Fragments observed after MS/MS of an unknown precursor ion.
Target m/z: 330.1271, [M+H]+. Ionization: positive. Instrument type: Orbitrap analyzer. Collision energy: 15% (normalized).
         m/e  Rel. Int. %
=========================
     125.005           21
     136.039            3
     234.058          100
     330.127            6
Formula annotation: C17H19N3O2S. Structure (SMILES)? c1coc(C(CNC(=O)c2cc(C)cs2)n2nc(C)cc2C)c1.
